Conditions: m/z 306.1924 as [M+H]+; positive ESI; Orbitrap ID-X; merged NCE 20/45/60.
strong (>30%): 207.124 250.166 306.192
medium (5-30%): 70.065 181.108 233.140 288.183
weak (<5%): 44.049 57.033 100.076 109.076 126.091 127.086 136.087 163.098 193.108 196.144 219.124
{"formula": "C15H23N5O2", "smiles": "CCC(=O)N1CCN(c2cc(N3CCOCC3)cnn2)CC1"}
